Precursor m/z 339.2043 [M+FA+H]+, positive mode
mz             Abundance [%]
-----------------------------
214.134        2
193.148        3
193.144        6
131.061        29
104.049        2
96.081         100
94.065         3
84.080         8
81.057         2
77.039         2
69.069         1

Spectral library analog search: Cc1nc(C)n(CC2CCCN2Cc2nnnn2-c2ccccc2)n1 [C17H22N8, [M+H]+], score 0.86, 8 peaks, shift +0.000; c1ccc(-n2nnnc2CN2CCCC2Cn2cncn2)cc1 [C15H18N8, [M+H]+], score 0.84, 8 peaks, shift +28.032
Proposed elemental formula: C15H24N4O2
Which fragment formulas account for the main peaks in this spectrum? 96.081 C6H10N+, 84.080 C5H10N+
Interpret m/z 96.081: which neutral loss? C10H17N3O4
Structure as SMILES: COc1ccc(CNC(=O)N2CCN(C(C)C)CC2)cn1
MS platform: Bruker timsTOF Pro 2
Which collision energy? 40 eV
Collision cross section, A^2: 176.1
